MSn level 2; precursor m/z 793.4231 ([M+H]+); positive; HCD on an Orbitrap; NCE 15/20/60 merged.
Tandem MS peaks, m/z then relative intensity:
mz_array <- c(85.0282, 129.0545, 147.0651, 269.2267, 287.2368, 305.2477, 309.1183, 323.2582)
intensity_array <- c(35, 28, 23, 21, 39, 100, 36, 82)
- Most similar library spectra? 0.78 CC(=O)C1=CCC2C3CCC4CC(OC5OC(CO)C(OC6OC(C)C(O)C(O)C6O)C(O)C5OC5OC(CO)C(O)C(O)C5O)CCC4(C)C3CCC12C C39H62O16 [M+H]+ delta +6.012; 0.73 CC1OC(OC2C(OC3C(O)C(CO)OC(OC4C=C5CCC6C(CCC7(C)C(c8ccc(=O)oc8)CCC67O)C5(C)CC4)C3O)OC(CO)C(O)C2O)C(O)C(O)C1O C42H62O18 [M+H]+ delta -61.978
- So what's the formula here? C38H64O17
- Label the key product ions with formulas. 323.2582 C20H35O3+, 305.2477 C20H33O2+, 287.2368 C20H31O+
- What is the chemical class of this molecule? Lipids and lipid-like molecules > Prenol lipids > Terpene glycosides
- 2D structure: CC1OC(OC2C(CO)OC(OC3CCC4(C)C5CCC(C)(C(CO)OC6OC(CO)C(O)C(O)C6O)CC5=CCC4C3(C)C)C(O)C2O)C(O)C(O)C1O
